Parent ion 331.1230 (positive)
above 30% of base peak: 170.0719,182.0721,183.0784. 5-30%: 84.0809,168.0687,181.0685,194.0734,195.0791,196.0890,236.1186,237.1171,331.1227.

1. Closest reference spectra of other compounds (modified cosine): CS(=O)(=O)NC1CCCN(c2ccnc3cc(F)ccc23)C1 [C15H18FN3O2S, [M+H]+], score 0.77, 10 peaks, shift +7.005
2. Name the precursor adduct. [M+H]+
3. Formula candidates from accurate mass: C16H18N4O2S (+2.0 ppm), C14H20FN2O4P (+3.8 ppm), C13H19F5N2S (-9.7 ppm); 67 CHNOPSFCl formulas within 10 ppm
4. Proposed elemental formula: C16H18N4O2S
5. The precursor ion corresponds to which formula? C16H19N4O2S+
6. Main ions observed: 236.1186 C15H14N3+; 182.0721 C11H8N3+; 170.0719 C10H8N3+; 168.0687 C11H8N2+; 84.0809 C5H10N+
7. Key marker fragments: 84.0809 = tetrahydropyridinium (piperidine type)
8. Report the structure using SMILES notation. CS(=O)(=O)NC1CCCN(c2c(C#N)cnc3ccccc23)C1
9. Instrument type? Bruker timsTOF Pro 2
10. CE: 40 eV
11. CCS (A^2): 169.1
